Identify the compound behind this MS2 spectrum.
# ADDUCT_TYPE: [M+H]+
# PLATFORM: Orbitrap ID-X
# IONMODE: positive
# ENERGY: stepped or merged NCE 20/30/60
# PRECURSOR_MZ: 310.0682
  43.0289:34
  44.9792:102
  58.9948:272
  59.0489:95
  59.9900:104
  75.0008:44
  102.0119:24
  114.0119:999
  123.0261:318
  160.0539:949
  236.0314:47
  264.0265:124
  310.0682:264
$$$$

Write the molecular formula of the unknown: C13H15N3O2S2
Annotation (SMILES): CCOCc1nnc(NC(=O)CSc2ccccc2)s1
